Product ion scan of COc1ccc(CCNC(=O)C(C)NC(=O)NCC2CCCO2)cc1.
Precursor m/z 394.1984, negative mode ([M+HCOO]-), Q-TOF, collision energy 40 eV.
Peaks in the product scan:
(221.130,100%) [C12H17N2O2-]|(106.042,12%)|(87.056,7%) [C3H7N2O-]|(121.065,3%) [C8H9O-]
